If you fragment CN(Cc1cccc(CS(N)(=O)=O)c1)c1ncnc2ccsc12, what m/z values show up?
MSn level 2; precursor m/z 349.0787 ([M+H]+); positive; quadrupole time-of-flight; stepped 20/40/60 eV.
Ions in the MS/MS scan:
mz  int  Ion
78.0475  5  C6H6+
103.0552  7  C8H7+
104.0629  15  C8H8+
120.0816  10  C8H10N+
164.0286  16  C7H6N3S+
268.0909  3  C15H14N3S+
269.0989  50  C15H15N3S+
349.0805  100  C15H17N4O2S2+
